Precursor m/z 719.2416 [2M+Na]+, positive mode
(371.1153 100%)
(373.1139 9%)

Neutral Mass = 348.1256
Formula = C16H20N4O3S
Instrument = Bruker timsTOF Pro 2
Collision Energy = stepped 20/40/60 eV
Ccs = 255.6
